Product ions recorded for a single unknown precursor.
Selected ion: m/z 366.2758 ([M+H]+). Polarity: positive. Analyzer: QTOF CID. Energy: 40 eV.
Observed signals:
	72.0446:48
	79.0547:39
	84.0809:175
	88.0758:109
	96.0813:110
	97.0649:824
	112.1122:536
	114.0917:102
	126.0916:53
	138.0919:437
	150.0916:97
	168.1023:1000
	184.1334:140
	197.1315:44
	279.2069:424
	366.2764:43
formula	C20H35N3O3
smiles	O=C(NCC1(N2CCOCC2)CCOCC1)C1CN(C2CCCCC2)C1
